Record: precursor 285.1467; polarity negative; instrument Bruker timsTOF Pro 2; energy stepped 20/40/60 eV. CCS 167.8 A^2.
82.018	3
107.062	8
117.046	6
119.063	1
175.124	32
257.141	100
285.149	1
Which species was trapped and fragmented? [M-H]-. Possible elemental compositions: C10H23FN2O6 (-0.1 ppm), C14H18N6O (-0.8 ppm), C11H24F2N2O2S (+4.6 ppm), C12H23N4O2P (-6.6 ppm), C16H24F2S (-9.4 ppm); 17 CHNOPSFCl formulas within 10 ppm. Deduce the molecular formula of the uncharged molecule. C14H18N6O. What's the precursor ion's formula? C14H17N6O-. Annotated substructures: amide, aniline nitrogen, benzene ring, piperidine. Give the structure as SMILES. O=C(Cn1cnnn1)Nc1ccccc1N1CCCCC1.
